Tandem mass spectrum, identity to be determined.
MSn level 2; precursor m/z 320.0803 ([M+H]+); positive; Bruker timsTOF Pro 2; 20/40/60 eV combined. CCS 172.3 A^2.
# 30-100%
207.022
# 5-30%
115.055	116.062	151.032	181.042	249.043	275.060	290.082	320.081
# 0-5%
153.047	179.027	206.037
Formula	C15H14ClN3O3
Groups	amide, benzene ring, furan, aryl chloride
Smiles	CCc1nonc1NC(=O)c1oc2cc(C)c(Cl)cc2c1C
Name	5-chloro-N-(4-ethyl-1,2,5-oxadiazol-3-yl)-3,6-dimethyl-1-benzofuran-2-carboxamide
